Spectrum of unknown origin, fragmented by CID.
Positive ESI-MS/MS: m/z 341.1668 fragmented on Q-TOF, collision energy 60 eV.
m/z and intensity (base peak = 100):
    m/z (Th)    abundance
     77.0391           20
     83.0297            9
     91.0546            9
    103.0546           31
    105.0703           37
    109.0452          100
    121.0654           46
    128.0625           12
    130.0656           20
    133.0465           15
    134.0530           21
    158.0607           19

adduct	[M+H]+
formula	C20H21FN2O2
smiles	O=C(NC1CC(c2ccccc2F)C1)N1CCc2ccc(O)cc2C1
name	7-hydroxy-N-[(1r,3r)-3-(2-fluorophenyl)cyclobutyl]-1,2,3,4-tetrahydroisoquinoline-2-carboxamide
